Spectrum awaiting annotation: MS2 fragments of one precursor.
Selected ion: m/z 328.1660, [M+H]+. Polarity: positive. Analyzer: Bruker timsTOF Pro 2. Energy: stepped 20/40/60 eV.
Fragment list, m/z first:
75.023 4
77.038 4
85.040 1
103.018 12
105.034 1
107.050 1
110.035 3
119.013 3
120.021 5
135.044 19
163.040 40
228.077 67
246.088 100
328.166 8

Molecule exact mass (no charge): 327.1583
Precursor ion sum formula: C18H22N3O3+
State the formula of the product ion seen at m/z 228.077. C12H10N3O2+
Which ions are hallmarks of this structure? 77.038 = phenyl
Which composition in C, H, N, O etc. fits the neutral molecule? C18H21N3O3
double_bond_equivalents: 10
Q: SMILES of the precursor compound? COC(=O)c1ccc(C(=O)Nc2ccnn2C2CCCCC2)cc1
